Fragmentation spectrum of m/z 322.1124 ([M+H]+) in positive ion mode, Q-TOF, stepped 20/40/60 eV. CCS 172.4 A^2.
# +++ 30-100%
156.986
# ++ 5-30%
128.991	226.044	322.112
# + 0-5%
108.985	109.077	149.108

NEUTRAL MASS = 321.1044
FORMULA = C16H17ClFN3O
SMILES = Cc1n[nH]c(C)c1C1CCCN1C(=O)c1ccc(F)cc1Cl
